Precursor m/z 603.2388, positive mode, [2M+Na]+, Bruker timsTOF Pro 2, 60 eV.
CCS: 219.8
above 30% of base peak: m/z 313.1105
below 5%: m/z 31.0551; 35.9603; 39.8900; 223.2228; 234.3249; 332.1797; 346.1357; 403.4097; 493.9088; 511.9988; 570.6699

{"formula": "C13H17F3N2O2", "fragments": "31.0551 C2H7+", "smiles": "O=C(NCc1ccco1)NC1CCCC(C(F)(F)F)C1"}
